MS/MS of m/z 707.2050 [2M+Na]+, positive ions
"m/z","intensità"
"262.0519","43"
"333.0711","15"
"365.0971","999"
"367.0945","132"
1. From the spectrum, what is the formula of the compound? C15H22N2O3S2
2. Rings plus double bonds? 6
3. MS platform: Bruker timsTOF Pro 2
4. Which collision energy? 20/40/60 eV combined
5. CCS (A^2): 267.9
